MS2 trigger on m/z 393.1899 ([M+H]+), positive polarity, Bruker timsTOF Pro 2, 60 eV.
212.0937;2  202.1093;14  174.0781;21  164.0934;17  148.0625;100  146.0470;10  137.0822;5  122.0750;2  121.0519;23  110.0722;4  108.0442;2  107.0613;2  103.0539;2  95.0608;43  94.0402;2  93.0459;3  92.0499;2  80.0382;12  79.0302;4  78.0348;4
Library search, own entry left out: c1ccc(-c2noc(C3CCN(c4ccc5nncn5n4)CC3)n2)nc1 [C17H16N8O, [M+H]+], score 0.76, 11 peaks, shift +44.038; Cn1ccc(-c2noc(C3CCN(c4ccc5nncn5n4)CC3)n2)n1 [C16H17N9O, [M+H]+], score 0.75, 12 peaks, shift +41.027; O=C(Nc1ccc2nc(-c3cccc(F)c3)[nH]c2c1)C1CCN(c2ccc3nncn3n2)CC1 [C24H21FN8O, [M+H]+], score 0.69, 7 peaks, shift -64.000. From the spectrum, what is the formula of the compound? C18H20N10O. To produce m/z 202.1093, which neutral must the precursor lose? C8H9N5O. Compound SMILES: CN(C)c1cnc(-c2noc(C3CCN(c4ccc5nncn5n4)CC3)n2)cn1.
